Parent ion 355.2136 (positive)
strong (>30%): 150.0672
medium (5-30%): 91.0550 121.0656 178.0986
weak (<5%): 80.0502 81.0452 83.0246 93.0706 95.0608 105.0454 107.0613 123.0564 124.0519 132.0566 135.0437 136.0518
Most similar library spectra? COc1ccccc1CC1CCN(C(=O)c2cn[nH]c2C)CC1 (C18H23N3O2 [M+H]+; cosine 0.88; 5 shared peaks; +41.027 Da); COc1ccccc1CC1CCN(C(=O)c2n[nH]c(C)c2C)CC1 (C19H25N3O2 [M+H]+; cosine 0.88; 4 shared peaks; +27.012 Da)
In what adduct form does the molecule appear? [M+H]+
MolecularFormula: C20H26N4O2
Peak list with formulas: 178.0986 C9H12N3O+; 150.0672 C7H8N3O+; 91.0550 C7H7+
Structurally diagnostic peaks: 91.0550 = benzyl/tropylium
Structure, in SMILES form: COc1ccccc1CN(C(=O)Nc1cc(C2CCC2)nn1C)C1CC1
MS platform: Bruker timsTOF Pro 2
Which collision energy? 60 eV
Collision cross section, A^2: 192.4
